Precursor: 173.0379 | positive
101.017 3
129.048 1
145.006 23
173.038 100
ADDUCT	[M+H]+
CANDIDATE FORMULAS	C6H8N2O2S (-0.1 ppm), C4H2F2N6 (-1.6 ppm), C5H10ClFO3 (+2.2 ppm), C4H10FO4P (+3.2 ppm)
FORMULA	C6H8N2O2S
FRAGMENTS	145.006 C4H5N2O2S+; 101.017 C3H5N2S+
SMILES	CCNc1ncc(C(=O)O)s1
INSTRUMENT	Orbitrap ID-X
COLLISION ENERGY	20% (normalized)
